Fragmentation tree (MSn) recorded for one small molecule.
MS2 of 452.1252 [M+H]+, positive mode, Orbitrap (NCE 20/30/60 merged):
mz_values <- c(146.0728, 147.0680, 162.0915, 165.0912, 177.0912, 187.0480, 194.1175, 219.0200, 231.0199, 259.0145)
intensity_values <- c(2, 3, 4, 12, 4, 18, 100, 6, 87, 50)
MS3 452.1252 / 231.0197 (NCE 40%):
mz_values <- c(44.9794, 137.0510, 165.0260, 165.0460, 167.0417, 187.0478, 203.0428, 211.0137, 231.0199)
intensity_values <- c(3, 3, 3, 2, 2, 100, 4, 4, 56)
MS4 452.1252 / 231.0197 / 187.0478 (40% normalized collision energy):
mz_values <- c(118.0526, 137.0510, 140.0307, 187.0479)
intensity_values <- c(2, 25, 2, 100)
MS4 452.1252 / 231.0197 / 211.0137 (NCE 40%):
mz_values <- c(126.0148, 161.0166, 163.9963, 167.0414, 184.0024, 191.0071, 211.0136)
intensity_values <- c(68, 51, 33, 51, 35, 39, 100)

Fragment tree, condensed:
C21H21F3N3O3S+, minus C12H15NO3 gives C9H6F3N2S+, minus CS gives C8H6F3N2+
C21H21F3N3O3S+, minus C12H15NO3 gives C9H6F3N2S+, minus FH gives C9H5F2N2S+
Formula: C21H20F3N3O3S
Smiles: c12cc(OC)c(OC)cc1CCN(C(=O)CSc1nc(C)cc(C(F)(F)F)c1C#N)C2
